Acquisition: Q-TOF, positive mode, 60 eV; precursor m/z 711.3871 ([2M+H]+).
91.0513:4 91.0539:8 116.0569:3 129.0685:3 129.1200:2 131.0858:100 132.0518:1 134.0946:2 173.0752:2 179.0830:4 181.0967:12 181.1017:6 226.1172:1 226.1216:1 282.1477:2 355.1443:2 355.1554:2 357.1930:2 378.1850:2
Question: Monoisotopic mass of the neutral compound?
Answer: 355.1896
Question: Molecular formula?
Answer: C20H25N3O3
Question: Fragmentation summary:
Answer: 181.0967 C9H13N2O2+, 131.0858 C10H11+, 91.0539 C7H7+
Question: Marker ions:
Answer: 91.0539 = benzyl/tropylium
Question: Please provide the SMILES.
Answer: C1N(CC(=O)NC(c2ccccc2)C2CC2)CC2(C)C(=O)NC(=O)C12C
Question: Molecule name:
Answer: 2-{3a,6a-dimethyl-4,6-dioxo-octahydropyrrolo[3,4-c]pyrrol-2-yl}-N-[cyclopropyl(phenyl)methyl]acetamide
